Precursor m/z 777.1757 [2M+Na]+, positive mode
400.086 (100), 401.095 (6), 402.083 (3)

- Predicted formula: C19H15N5O2S
- Instrument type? Bruker timsTOF Pro 2
- Energy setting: stepped 20/40/60 eV
- CCS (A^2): 259.9
